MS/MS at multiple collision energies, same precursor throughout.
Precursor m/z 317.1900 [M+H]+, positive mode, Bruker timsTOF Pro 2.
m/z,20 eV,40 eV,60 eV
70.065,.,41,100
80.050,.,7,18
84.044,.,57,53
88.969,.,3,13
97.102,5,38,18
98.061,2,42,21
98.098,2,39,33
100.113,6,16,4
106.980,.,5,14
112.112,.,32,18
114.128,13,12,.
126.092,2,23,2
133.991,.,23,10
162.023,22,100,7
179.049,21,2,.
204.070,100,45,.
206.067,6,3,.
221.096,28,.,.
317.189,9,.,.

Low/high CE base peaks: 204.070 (C8H14NO3S+) / 70.065 (C4H8N+).
What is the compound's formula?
C15H28N2O3S
Candidate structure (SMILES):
C(C)(C)N(C(=O)CS(=O)(=O)NC1CCC(C)CC1)C1CC1
